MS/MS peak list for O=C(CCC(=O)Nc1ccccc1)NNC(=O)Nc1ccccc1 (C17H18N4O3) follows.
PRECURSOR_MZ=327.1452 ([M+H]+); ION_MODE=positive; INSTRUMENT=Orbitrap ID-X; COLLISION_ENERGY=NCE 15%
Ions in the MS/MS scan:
ProductMz	Height %	ion
94.0650	9	C6H8N+
115.0501	83	C4H7N2O2+
152.0817	12	C7H10N3O+
176.0706	100	C10H10NO2+
190.0975	7	C10H12N3O+
208.1081	21	C10H14N3O2+
234.0875	34	C11H12N3O3+
309.1346	4	C17H17N4O2+
